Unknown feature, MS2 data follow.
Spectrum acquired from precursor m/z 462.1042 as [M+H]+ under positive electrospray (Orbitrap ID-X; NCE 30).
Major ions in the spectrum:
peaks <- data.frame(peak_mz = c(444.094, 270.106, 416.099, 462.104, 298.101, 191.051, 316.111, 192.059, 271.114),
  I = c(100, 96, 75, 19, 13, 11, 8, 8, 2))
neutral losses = H2O (water) to 444.094, CH2O2 (formic acid (or H2O + CO)) to 416.099
formula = C22H21ClFN3O3S
smiles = O=C(O)C1(Cc2cccc(Nc3nccs3)n2)CCC(Oc2cccc(Cl)c2F)CC1
